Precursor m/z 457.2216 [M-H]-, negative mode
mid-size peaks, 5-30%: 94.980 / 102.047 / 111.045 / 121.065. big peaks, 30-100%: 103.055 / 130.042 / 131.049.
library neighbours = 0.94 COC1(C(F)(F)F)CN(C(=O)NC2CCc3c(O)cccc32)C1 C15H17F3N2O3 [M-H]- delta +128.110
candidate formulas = C15H36ClN8O4P (+0.7 ppm), C22H36ClFN4OS (+1.4 ppm), C12H28F6N10O2 (-2.6 ppm), C26H34O7 (-3.4 ppm); 75 CHNOPSFCl formulas within 5 ppm
formula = C26H34O7
fragments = 131.049 C9H7O-, 130.042 C9H6O-, 121.065 C8H9O-, 103.055 C8H7-, 102.047 C8H6-
class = Fatty acids and conjugates
groups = carboxylic acid, ester, methoxy, epoxide, prenyl
name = fumagillin
smiles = COC1C(OC(=O)C=CC=CC=CC=CC(=O)O)CCC2(CO2)C1C1(C)OC1CC=C(C)C
instrument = Orbitrap ID-X
collision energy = NCE 60
